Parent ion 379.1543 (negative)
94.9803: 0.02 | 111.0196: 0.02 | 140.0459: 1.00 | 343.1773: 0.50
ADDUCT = [M+Cl]-
CANDIDATE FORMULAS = C18H24N4O3 (+0.2 ppm), C10H26ClFN8O2 (-0.7 ppm), C16H26F2N4S (+0.8 ppm), C15H28ClF3N2O (+2.0 ppm); 23 CHNOPSFCl formulas within 5 ppm
FORMULA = C18H24N4O3
FRAGMENTS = 343.1773 C18H23N4O3-, 140.0459 C5H6N3O2-
SMILES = CCc1ccc(C(NC(=O)N2CC3(C2)NC(=O)NC3=O)C(C)C)cc1
INSTRUMENT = Orbitrap ID-X
COLLISION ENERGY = NCE 20%
